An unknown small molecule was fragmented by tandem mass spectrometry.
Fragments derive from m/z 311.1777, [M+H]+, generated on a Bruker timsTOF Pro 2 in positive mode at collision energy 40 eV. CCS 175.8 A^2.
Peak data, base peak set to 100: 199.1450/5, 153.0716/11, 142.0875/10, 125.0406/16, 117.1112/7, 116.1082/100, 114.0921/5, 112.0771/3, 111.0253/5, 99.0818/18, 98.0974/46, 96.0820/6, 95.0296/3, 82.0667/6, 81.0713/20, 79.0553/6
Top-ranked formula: C16H23FN2O3
Can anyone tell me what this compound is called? N-[1-(4-fluorophenoxy)propan-2-yl]-2-(hydroxymethyl)-3-methylpyrrolidine-1-carboxamide
Deduced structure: CC(COc1ccc(F)cc1)NC(=O)N1CCC(C)C1CO
